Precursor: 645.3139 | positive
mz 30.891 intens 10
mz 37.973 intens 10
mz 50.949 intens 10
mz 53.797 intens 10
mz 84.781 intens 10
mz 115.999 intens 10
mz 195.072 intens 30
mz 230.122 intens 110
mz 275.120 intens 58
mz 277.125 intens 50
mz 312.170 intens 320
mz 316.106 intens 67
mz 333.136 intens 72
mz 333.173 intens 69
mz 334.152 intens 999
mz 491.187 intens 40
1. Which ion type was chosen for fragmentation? [2M+Na]+
2. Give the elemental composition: C18H21N3O2
3. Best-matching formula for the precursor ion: C36H42N6NaO4+
4. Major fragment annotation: 334.152 C18H21N3NaO2+
5. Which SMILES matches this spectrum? c1c(C(NC(=O)c2coc3c(C)cccc23)C(C)C)cnn1C
6. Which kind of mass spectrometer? Bruker timsTOF Pro 2
7. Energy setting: 20/40/60 eV combined
8. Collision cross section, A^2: 247.2
